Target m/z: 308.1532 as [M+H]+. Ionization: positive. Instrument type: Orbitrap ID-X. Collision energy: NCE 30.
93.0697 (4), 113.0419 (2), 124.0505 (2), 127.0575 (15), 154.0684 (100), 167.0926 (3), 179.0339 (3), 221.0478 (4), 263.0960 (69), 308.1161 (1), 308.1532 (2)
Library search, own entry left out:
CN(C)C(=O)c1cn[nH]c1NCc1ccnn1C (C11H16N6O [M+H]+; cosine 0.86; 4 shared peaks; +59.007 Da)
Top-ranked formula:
C14H21N5OS
Inferred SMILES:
c1n[nH]c(NCc2ncc(C(C)(C)C)s2)c1C(=O)N(C)C
